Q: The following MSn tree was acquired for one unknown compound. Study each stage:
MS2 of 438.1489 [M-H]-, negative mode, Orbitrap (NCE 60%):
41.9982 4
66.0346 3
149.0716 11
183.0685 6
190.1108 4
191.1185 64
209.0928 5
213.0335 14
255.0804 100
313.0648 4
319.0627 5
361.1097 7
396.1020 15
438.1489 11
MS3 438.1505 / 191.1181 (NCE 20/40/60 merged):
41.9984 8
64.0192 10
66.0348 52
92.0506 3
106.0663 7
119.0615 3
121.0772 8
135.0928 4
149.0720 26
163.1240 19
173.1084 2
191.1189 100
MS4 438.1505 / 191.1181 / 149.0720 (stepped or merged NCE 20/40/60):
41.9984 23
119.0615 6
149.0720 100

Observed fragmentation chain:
C23H24N3O4S-, minus C12H9NO3S gives C11H15N2O-, minus C3H6 gives C8H9N2O-
{"formula": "C23H25N3O4S", "smiles": "C1CN(C(C)C)C(=O)c2cc(S(=O)(=O)Nc3ccc(Oc4ccccc4)cc3)cn2C1", "name": "1-OXO-N-(4-PHENOXYPHENYL)-2-(PROPAN-2-YL)-1H,2H,3H,4H,5H-PYRROLO[1,2-A][1,4]DIAZEPINE-8-SULFONAMIDE"}
